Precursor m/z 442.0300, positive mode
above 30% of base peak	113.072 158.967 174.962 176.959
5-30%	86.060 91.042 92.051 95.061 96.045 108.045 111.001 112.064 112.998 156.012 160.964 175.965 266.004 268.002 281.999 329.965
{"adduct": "[M+H]+", "neutral_mass": "441.0220", "candidate_formulas": "C17H16ClN3O5S2 (+1.7 ppm), C15H10ClF6N5S (-5.1 ppm), C13H12N7O7PS (-6.6 ppm), C19H10ClFN5O3P (+7.6 ppm), C13H18ClFN5O3PS2 (-7.7 ppm); 325 CHNOPSFCl formulas within 10 ppm", "formula": "C17H16ClN3O5S2", "rdbe": "11", "smiles": "Cc1noc(NS(=O)(=O)c2ccc(NS(=O)(=O)c3ccc(Cl)cc3)cc2)c1C", "name": "4-(4-chlorobenzenesulfonamido)-N-(3,4-dimethyl-1,2-oxazol-5-yl)benzene-1-sulfonamide", "instrument": "Bruker timsTOF Pro 2", "collision_energy": "40 eV", "ccs": "191.4"}
